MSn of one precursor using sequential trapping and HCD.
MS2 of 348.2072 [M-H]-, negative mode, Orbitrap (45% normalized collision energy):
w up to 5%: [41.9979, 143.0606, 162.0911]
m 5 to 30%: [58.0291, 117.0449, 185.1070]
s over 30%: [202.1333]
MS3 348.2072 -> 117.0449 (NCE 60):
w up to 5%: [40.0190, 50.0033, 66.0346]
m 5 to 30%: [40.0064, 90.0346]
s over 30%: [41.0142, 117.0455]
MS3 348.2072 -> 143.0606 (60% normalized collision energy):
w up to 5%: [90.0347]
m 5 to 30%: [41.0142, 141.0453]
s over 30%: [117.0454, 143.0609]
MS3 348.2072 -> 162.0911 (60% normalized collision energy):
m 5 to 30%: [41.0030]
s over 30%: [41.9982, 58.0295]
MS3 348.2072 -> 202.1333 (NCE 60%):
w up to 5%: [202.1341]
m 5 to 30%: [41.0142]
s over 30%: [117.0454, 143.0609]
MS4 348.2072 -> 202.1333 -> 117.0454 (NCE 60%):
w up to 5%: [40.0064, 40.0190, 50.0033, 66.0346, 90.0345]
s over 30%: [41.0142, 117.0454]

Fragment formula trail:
C22H26N3O- -(C15H21NO)-> C7H5N2-
C22H26N3O- -(C13H19NO)-> C9H7N2-
formula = C22H27N3O
smiles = CC(C)CC(NC(=O)CCCc1ccccc1)c1nc2ccccc2[nH]1
